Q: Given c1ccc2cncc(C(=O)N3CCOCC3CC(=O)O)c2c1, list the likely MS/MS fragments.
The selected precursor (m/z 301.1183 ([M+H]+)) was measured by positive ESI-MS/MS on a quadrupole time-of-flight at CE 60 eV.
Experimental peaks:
156.0455:6[C10H6NO+] 129.0580:36[C9H7N+] 128.0502:100[C9H6N+] 103.0553:4 101.0395:12 77.0394:4[C6H5+]
CCS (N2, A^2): 167.6
